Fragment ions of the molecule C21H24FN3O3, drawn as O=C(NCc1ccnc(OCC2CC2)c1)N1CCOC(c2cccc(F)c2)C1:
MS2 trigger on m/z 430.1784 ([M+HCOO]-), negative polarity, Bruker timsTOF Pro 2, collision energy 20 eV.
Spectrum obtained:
mz,intensity,formula
384.1728,999,C21H23FN3O3-
180.0828,370,C10H11FNO-
203.0825,226,C11H11N2O2-
137.0406,79,C8H6FO-
246.1246,42,C13H16N3O2-
